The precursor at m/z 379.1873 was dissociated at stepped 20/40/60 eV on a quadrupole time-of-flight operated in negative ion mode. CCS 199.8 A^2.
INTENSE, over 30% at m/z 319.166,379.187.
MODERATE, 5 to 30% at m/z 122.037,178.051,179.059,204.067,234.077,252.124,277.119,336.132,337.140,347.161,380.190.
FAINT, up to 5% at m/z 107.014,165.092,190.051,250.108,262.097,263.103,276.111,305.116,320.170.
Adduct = [M-H]-
Formula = C19H28N2O6
Name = 2-[({4-[3-methoxy-4-(propan-2-yloxy)benzoyl]morpholin-2-yl}methyl)(methyl)amino]acetic acid
Smiles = COc1cc(C(=O)N2CCOC(CN(C)CC(=O)O)C2)ccc1OC(C)C
